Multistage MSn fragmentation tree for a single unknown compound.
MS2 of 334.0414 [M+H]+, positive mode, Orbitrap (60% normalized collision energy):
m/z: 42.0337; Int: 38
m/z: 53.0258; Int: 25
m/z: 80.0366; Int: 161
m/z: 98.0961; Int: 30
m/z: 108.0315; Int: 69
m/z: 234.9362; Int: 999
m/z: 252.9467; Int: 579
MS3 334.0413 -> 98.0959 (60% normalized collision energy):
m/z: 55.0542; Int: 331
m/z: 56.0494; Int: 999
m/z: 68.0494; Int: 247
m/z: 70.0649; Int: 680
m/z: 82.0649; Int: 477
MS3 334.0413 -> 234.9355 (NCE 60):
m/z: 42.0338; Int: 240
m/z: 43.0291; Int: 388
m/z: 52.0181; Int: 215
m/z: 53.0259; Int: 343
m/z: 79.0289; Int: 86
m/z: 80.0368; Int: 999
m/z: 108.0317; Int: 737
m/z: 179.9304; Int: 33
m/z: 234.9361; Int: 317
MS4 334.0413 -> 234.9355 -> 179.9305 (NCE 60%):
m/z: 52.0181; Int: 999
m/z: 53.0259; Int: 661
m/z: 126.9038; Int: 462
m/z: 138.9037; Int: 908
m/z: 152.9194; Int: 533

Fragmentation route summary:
C11H17IN3O+ -(C5H5IN2O)-> C6H12N+
C11H17IN3O+ -(C6H13N)-> C5H4IN2O+ -(C2HNO)-> C3H3IN+
formula	C11H16IN3O
smiles	CC1CCCN(C(=O)c2nn(C)cc2I)C1
